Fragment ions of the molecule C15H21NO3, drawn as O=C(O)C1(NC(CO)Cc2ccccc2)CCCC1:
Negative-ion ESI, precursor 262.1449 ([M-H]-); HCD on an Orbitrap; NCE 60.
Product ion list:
major [> 30 %]: 108.0810 [C7H10N-],128.0706 [C6H10NO2-],106.0654 [C7H8N-]. moderate [5–30 %]: 91.0545 [C7H7-].
